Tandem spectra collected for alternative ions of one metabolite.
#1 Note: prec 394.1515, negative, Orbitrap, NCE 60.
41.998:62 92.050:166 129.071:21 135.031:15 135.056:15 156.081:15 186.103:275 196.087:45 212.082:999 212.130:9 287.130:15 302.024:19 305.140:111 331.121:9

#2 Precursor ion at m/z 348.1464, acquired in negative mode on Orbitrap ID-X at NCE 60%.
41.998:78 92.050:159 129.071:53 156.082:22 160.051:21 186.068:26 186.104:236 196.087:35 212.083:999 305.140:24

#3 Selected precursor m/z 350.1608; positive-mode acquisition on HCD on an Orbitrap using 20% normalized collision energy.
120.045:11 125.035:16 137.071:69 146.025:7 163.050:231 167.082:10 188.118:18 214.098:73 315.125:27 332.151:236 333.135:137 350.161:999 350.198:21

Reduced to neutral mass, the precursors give 349.1533 from 394.1515 as [M+HCOO]-; 349.1537 from 348.1464 as [M-H]-; 349.1535 from 350.1608 as [M+H]+.
Which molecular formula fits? C19H19N5O2
Peak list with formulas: from the [M+H]+ precursor, 333.135 C19H17N4O2+, 332.151 C19H18N5O+, 214.098 C12H12N3O+, 163.050 C8H7N2O2+, 137.071 C7H9N2O+
Compound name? 4-(carbamoylamino)-N-[3-(3,5-dimethylphenyl)-1H-pyrazol-5-yl]benzamide
Best-matching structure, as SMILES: Cc1cc(C)cc(-c2cc(NC(=O)c3ccc(NC(N)=O)cc3)n[nH]2)c1
